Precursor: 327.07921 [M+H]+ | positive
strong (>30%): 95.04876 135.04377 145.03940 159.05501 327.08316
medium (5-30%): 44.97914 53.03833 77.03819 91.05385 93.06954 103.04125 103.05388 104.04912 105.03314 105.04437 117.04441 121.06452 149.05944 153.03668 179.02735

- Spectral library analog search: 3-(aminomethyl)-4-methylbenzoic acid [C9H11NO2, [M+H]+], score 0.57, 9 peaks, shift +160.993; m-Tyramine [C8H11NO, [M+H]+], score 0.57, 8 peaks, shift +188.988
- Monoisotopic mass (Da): 326.0725
- Suggest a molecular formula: C17H14N2O3S
- Precursor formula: C17H15N2O3S+
- Which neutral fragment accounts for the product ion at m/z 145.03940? C9H10O2S
- How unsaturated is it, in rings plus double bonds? 12
- Moieties: ketone, phenol, thioether, benzene ring
- Which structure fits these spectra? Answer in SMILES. Cc1ccc(O)c(C(=O)CSc2nnc(-c3ccccc3)o2)c1
- Instrument: Orbitrap ID-X
- Collision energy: merged NCE 20/30/60
